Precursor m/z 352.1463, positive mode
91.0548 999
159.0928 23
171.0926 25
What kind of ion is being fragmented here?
[M+H]+
Possible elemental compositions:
C20H18FN3O2 (+2.0 ppm), C12H25N5O3S2 (-2.4 ppm), C15H21N5O3S (+7.2 ppm); 68 CHNOPSFCl formulas within 10 ppm
Neutral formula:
C20H18FN3O2
Note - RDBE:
13
SMILES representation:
O=C(NCc1cnn(Cc2ccccc2)c1)C1Cc2cc(F)ccc2O1
MS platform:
Bruker timsTOF Pro 2
Energy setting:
40 eV
CCS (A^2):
184.0
